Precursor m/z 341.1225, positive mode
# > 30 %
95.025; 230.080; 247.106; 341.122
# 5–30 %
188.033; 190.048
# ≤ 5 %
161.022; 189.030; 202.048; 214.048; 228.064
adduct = [M+H]+
formula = C15H15F3N4O2
precursor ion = C15H16F3N4O2+
fragments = 247.106 C11H14F3N2O+, 230.080 C11H11F3NO+, 188.033 C8H5F3NO+
smiles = O=C(NC1CCN(c2cccc(OC(F)(F)F)c2)C1)c1cn[nH]c1
instrument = Bruker timsTOF Pro 2
collision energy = 20/40/60 eV combined
ccs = 177.7
